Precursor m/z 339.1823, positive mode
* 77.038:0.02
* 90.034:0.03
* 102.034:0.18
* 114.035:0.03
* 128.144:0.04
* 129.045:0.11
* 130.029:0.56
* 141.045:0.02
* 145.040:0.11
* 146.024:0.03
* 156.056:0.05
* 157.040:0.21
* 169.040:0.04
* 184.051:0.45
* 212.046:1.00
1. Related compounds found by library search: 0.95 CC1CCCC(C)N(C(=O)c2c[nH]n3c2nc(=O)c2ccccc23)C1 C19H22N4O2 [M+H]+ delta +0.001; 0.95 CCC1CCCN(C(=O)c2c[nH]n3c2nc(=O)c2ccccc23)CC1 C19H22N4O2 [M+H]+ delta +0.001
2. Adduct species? [M+H]+
3. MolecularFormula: C19H22N4O2
4. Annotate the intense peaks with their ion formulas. 212.046 C11H6N3O2+; 184.051 C10H6N3O+; 156.056 C9H6N3+
5. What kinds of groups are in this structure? amide, benzene ring, pyrazole, pyrimidine
6. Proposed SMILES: CC1(C)CCCN(C(=O)c2c[nH]n3c2nc(=O)c2ccccc23)CC1
7. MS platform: Bruker timsTOF Pro 2
8. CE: 60 eV
9. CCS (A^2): 179.2
